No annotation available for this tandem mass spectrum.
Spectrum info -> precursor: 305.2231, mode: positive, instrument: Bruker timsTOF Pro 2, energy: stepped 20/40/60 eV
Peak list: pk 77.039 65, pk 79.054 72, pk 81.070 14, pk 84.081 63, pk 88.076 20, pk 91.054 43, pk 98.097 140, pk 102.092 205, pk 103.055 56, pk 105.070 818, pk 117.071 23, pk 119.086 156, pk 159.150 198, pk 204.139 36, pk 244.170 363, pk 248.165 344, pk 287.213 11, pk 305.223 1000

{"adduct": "[M+H]+", "formula": "C18H28N2O2", "name": "1-[(3R,5S)-4-(2-hydroxyethyl)-3,5-dimethylpiperazin-1-yl]-3-(4-methylphenyl)propan-1-one", "smiles": "C(CC(=O)N1CC(C)N(CCO)C(C)C1)c1ccc(C)cc1"}
